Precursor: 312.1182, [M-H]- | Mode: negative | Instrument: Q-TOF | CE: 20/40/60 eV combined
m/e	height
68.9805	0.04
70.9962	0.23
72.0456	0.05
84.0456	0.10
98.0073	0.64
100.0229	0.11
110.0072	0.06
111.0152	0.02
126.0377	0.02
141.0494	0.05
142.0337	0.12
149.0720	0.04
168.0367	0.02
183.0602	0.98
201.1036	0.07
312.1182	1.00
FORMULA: C17H19N3OS
FRAGMENTS: 201.1036 C12H13N2O-; 183.0602 C8H11N2OS-; 100.0229 C4H6NS-; 98.0073 C4H4NS-; 84.0456 C4H6NO-
SMILES: Cc1ncsc1CN(C)C(=O)CCc1c[nH]c2ccccc12
